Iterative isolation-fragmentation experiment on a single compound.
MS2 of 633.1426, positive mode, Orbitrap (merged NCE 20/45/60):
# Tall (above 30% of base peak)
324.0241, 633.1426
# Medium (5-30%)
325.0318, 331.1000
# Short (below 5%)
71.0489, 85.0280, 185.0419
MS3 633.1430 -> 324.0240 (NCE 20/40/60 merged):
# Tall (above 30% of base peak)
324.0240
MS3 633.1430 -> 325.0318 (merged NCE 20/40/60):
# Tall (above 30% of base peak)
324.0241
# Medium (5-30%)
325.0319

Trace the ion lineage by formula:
C27H30NaO16+ -(C12H21O9)-> C15H9NaO7+
C27H30NaO16+ -(C12H20O9)-> C15H10NaO7+
ADDUCT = [M+Na]+
FORMULA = C27H30O16
CLASS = Phenylpropanoids and polyketides > Flavonoids > Flavonoid glycosides
NP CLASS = Shikimates and Phenylpropanoids > Flavonoids > Flavonols
SMILES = CC1OC(OCC2OC(Oc3c(-c4ccc(O)c(O)c4)oc4cc(O)cc(O)c4c3=O)C(O)C(O)C2O)C(O)C(O)C1O
REPORTED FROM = Hypericum perforatum, Styphnolobium japonicum and 668 more
